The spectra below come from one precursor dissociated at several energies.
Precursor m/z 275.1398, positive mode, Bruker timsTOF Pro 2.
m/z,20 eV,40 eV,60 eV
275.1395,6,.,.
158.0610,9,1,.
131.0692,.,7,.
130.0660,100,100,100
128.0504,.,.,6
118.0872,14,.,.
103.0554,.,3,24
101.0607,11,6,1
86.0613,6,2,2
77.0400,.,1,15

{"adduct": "[M+H]+", "fragments": "130.0660 C9H8N+; 118.0872 C5H12NO2+; 101.0607 C5H9O2+; 77.0400 C6H5+", "formula": "C15H18N2O3", "smiles": "COC(=O)CCCNC(=O)Cc1c[nH]c2ccccc12"}
